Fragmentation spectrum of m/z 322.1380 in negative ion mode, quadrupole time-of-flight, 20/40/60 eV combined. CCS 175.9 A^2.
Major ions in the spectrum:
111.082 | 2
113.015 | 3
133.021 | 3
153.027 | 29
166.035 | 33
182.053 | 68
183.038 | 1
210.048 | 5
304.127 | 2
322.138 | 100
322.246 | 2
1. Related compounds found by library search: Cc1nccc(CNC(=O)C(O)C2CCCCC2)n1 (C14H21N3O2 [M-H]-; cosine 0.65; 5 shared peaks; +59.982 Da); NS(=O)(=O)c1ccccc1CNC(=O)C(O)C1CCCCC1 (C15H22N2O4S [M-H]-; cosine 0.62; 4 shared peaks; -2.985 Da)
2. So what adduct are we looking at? [M-H]-
3. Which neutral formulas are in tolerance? C16H19F2N3O2 (+2.3 ppm), C15H24ClF2NO2 (-3.4 ppm), C9H16F3N9O (+7.1 ppm); 34 CHNOPSFCl formulas within 10 ppm
4. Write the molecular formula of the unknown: C16H19F2N3O2
5. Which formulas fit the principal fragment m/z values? 210.048 C9H6F2N3O-, 182.053 C8H6F2N3-, 166.035 C8H4F2N2-, 153.027 C7H3F2N2-
6. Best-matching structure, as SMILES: O=C(NCc1nc2c(F)c(F)ccc2[nH]1)C(O)C1CCCCC1
